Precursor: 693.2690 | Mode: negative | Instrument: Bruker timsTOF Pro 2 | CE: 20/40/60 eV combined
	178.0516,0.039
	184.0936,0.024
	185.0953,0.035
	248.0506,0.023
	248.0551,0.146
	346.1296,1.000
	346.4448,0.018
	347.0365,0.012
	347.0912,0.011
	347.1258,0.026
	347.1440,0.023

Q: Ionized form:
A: [2M-H]-
Q: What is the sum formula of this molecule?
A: C16H23F2NO3S
Q: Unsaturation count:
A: 5
Q: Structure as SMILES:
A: CC(CCc1ccc(F)c(F)c1)NS(=O)(=O)CC1CCOCC1
